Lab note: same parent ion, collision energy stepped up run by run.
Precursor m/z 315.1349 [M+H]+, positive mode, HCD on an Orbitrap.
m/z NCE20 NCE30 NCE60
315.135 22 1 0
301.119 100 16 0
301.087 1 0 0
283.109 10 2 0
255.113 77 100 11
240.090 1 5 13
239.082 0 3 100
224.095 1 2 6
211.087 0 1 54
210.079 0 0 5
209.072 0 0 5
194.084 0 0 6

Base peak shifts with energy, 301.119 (C16H17N2O4+) first, then 239.082 (C14H11N2O2+) at the top of the ramp.
FRAGMENTS: 301.119 C16H17N2O4+; 255.113 C15H15N2O2+; 240.090 C14H12N2O2+; 239.082 C14H11N2O2+; 211.087 C13H11N2O+
FORMULA: C17H18N2O4
CLASS: Pyridoindoles
SMILES: CCc1c(C(=O)OC)ncc2[nH]c3cc(OC)c(OC)cc3c12
NAME: DMCM
